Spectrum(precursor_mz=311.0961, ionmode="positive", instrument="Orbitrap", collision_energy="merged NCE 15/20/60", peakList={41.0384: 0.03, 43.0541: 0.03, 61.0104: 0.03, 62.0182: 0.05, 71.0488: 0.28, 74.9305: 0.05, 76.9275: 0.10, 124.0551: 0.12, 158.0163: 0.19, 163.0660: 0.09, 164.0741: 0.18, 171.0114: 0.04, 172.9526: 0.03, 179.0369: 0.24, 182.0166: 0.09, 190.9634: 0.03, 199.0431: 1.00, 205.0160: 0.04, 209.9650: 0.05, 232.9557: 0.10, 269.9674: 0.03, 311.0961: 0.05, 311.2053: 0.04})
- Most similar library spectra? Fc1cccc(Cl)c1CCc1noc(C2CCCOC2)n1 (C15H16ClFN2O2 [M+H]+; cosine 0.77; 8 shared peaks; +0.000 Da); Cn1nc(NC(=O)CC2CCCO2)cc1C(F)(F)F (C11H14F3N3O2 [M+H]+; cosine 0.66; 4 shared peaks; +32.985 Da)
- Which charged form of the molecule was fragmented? [M+H]+
- Possible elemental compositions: C16H20ClO2P (-0.4 ppm), C8H15F5N4OS (+0.5 ppm), C8H16ClFN8S (-1.0 ppm), C15H16ClFN2O2 (+1.3 ppm), C10H19ClF4N2S (-1.7 ppm); 30 CHNOPSFCl formulas within 5 ppm
- What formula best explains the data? C15H16ClFN2O2
- Peak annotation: 199.0431 C9H9ClFN2+; 179.0369 C9H8ClN2+; 71.0488 C4H7O+
- SMILES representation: Fc1cccc(Cl)c1CCc1noc(CC2CCCO2)n1
